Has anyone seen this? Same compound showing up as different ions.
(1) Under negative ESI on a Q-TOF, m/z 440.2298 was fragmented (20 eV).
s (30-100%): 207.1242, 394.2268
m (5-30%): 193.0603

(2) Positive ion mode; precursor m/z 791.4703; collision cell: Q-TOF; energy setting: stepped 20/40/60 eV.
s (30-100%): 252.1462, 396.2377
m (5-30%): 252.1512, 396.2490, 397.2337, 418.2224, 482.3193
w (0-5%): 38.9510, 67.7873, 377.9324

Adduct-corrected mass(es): 395.2316 from 440.2298 as [M+HCOO]-; 395.2315 from 791.4703 as [2M+H]+.
formula: C22H29N5O2
fragments: from the [2M+H]+ precursor, 396.2377 C22H30N5O2+; 252.1462 C11H18N5O2+
smiles: COc1ccnc(NC2CCN(C(=O)NC(c3ccccc3)C3CCC3)CC2)n1
name: N-[cyclobutyl(phenyl)methyl]-4-[(4-methoxypyrimidin-2-yl)amino]piperidine-1-carboxamide
